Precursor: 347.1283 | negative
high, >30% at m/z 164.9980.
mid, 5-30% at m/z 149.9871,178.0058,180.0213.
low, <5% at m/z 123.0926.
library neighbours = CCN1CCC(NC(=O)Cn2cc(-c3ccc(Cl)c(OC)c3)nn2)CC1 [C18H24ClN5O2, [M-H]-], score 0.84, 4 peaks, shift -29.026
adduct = [M-H]-
formula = C17H21ClN4O2
groups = amide; methoxy; benzene ring; aryl chloride
smiles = n1(CC(=O)NC2CCCCC2)cc(-c2ccc(Cl)c(OC)c2)nn1
name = 2-[4-(4-chloro-3-methoxyphenyl)-1H-1,2,3-triazol-1-yl]-N-cyclohexylacetamide
instrument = Orbitrap ID-X
collision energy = NCE 60%
